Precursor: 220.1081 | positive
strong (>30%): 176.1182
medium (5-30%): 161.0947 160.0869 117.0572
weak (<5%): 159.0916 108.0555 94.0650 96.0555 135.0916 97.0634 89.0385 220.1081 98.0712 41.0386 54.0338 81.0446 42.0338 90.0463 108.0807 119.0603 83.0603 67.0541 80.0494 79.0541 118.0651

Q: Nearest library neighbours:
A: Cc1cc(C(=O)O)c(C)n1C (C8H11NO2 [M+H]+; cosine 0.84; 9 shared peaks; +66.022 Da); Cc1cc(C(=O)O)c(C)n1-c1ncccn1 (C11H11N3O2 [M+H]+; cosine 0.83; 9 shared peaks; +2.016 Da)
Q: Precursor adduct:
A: [M+H]+
Q: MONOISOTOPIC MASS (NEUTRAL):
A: 219.1008
Q: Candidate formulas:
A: C11H13N3O2 (+0.2 ppm), C6H14ClN7 (+4.1 ppm)
Q: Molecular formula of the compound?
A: C11H13N3O2
Q: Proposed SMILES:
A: Cc1cc(C(=O)O)c(C)n1-c1ccn(C)n1
Q: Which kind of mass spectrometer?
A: Orbitrap ID-X, MSn scans merged into one pseudo-MS2
Q: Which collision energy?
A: stepped or merged NCE 15/20/40/60
